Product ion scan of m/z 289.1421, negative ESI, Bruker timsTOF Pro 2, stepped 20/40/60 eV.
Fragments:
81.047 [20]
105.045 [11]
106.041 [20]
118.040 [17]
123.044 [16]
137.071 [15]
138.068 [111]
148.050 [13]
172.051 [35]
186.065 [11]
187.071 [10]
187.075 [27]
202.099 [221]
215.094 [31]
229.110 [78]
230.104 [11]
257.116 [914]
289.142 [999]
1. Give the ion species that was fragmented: [M-H]-
2. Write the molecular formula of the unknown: C13H18N6O2
3. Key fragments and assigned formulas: 257.116 C12H13N6O-, 202.099 C11H12N3O-, 138.068 C6H8N3O-
4. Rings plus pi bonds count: 8
5. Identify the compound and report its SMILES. COc1nc(C)cc(N2CC(OC)C(c3c[nH]nn3)C2)n1
